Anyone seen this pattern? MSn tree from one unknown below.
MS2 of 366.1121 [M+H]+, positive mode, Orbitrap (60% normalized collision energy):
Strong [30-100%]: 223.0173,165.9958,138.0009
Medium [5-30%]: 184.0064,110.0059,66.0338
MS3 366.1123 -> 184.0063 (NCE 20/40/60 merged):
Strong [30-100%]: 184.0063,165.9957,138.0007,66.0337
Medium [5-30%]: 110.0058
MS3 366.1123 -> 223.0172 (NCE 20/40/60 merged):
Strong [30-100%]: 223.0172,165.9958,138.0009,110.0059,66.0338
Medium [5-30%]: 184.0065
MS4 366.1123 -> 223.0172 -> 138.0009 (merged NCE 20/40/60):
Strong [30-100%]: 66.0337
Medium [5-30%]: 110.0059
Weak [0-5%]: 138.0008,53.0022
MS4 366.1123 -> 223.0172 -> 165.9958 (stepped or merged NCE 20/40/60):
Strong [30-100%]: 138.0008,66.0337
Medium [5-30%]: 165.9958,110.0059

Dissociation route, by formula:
C16H20N3O5S+ -(C7H13NO2)-> C9H7N2O3S+ -(C2H3NO)-> C7H4NO2S+
{"formula": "C16H19N3O5S", "smiles": "c1(=O)c2cc(C(=O)N3CCC(C(=O)OC)CC3)sc2n(C)c(=O)n1C"}
